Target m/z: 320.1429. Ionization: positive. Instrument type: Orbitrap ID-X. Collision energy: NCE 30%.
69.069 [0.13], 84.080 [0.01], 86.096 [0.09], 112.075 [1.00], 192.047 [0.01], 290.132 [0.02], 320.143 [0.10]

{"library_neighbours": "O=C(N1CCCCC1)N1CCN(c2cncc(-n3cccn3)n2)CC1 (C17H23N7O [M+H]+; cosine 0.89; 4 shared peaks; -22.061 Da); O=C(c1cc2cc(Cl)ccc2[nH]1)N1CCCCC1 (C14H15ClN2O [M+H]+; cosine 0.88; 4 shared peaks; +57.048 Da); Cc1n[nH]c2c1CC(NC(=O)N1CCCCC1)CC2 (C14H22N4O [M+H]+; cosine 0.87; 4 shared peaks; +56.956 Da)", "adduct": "[M+H]+", "formula": "C16H21N3O2S", "fragments": "112.075 C6H10NO+; 86.096 C5H12N+; 69.069 C5H9+", "rdbe": "8", "smiles": "CC1(C)Cc2c(sc(NC(=O)N3CCCCC3)c2C#N)CO1", "name": "N-(3-cyano-5,5-dimethyl-4,7-dihydro-5H-thieno[2,3-c]pyran-2-yl)-1-piperidinecarboxamide"}
